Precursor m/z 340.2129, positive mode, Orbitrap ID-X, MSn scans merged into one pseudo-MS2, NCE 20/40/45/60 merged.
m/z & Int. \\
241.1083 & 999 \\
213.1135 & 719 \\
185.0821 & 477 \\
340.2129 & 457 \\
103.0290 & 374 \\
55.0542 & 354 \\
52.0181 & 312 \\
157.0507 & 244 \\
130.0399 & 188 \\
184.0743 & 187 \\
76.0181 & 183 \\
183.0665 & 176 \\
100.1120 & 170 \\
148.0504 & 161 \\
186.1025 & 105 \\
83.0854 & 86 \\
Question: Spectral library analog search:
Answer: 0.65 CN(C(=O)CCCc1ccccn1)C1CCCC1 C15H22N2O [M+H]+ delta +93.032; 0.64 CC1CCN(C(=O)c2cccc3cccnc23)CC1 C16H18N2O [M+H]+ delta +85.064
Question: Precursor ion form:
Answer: [M+H]+
Question: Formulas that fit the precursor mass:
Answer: C19H25N5O (-0.8 ppm), C11H29N7O3S (+1.1 ppm), C16H34FNOS2 (-2.8 ppm), C16H31F2NO2S (+3.7 ppm); 10 CHNOPSFCl formulas within 5 ppm
Question: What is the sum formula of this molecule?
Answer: C19H25N5O
Question: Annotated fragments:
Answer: 241.1083 C13H13N4O+, 213.1135 C12H13N4+, 185.0821 C10H9N4+
Question: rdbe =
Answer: 10
Question: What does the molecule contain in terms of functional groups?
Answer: amide, pyridine, piperidine
Question: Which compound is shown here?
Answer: 3-(3-METHYLPIPERIDINE-1-CARBONYL)-1-{PYRIDO[2,3-B]PYRAZIN-7-YL}PIPERIDINE
Question: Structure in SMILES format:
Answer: CC1CCCN(C(=O)C2CCCN(c3cnc4nccnc4c3)C2)C1
